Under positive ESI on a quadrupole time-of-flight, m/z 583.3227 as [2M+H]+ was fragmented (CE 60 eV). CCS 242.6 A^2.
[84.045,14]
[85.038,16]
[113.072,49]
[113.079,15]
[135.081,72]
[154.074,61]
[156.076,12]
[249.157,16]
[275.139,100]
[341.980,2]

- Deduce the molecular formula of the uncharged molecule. C15H21N3O3
- Product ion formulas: 275.139 C15H19N2O3+, 135.081 C9H11O+, 113.072 C5H9N2O+
- Structural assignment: CCc1ccc(OCC(=O)NC2CCN(C(N)=O)C2)cc1
